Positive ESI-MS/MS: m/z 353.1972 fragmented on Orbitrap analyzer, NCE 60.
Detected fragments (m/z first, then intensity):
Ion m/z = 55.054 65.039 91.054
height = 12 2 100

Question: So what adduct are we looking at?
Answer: [M+H]+
Question: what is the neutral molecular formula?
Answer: C20H24N4O2
Question: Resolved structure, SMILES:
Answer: O=C(c1cnc(OCc2ccccc2)cn1)N1CCN(CC2CC2)CC1
